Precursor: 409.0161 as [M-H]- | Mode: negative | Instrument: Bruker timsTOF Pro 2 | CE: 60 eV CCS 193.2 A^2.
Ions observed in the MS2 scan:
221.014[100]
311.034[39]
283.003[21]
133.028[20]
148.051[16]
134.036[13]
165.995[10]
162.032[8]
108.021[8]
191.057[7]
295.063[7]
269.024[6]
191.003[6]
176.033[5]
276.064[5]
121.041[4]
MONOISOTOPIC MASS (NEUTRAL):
410.0252
Neutral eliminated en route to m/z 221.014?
C8H6ClFO2
Suggest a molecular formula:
C16H12ClFN4O4S
What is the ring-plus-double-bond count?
12
Canonical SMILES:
O=C(O)CCc1nc2c(=O)[nH]c(SCc3c(F)cccc3Cl)nc2nc1O
